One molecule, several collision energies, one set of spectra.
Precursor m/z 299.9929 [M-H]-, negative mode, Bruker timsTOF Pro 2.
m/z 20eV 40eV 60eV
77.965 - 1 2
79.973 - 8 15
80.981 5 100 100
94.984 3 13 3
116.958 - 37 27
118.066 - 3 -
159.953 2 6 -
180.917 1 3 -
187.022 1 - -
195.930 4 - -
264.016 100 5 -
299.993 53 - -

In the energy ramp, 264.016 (C12H10NO2S2-) starts as the base peak and 80.981 (C4HS-) ends as it.
1. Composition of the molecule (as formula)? C12H12ClNO2S2
2. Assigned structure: O=S(=O)(NCCc1ccccc1)c1ccc(Cl)s1
